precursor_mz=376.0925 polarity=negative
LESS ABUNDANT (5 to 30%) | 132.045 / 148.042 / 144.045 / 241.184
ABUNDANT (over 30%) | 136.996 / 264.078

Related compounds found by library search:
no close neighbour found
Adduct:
[M-H]-
What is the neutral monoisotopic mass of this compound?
377.0987
Formula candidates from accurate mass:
C18H14F3N3O3 (+2.8 ppm), C17H22ClF2NO2S (-8.0 ppm), C12H19ClF3N3O5 (+8.6 ppm); 129 CHNOPSFCl formulas within 10 ppm
Q: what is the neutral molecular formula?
C18H14F3N3O3
Note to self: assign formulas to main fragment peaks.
264.078 C15H10N3O2-; 144.045 C9H6NO-; 136.996 C3F3N2O-; 132.045 C8H6NO-
What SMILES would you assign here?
COc1cc(C)ccc1NC(=O)c1ccc(-c2noc(C(F)(F)F)n2)cc1
Which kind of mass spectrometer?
Bruker timsTOF Pro 2
CE:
40 eV
CCS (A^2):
189.6
